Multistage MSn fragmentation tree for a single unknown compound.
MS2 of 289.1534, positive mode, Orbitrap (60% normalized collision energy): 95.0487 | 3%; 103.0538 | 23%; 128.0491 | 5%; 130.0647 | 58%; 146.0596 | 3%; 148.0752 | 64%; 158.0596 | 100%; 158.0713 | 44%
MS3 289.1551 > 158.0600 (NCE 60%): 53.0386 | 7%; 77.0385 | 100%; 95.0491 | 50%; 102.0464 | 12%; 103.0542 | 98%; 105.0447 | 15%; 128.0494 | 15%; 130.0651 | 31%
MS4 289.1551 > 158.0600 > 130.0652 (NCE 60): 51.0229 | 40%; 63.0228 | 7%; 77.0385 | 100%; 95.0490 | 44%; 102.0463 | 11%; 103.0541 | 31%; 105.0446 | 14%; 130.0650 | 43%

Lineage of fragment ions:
C16H21N2O3+ -(C6H13NO2)-> C10H8NO+ -(CO)-> C9H8N+
What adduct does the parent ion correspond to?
[M+H]+
What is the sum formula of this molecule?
C16H20N2O3
What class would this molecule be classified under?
Organic acids and derivatives / Carboxylic acids and derivatives
Translate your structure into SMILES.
CCC(C)C(NC(=O)c1ccc2c(ccn2C)c1)C(=O)O
